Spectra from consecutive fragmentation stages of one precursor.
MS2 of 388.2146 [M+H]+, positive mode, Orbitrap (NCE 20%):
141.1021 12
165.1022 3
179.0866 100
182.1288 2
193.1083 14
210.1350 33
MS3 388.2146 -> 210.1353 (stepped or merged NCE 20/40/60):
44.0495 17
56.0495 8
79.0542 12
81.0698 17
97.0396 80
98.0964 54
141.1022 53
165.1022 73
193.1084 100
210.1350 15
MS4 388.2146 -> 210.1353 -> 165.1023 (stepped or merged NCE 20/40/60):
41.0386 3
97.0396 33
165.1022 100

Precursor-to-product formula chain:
C20H27FN5O2+ -(C11H11FO)-> C9H16N5O+ -(H3N3)-> C9H13N2O+
What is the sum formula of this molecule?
C20H26FN5O2
Report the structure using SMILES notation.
CC1(C)CC(NC(=O)N2CCC(Cn3ccnn3)CC2)c2ccc(F)cc2O1
